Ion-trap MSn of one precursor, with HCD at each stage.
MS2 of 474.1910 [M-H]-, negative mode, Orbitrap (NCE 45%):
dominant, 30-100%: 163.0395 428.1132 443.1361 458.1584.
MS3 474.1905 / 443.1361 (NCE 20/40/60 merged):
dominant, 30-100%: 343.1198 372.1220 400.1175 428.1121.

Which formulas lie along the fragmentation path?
C28H28NO6-, minus C2H7 gives C26H21NO6-
Question: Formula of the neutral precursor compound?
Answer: C28H29NO6
Question: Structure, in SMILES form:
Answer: c1(OC)cc(C=CC(=O)Nc2ccc(C=Cc3cc(OC)cc(OC)c3)cc2)cc(OC)c1OC
Question: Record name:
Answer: STAT3-IN-1
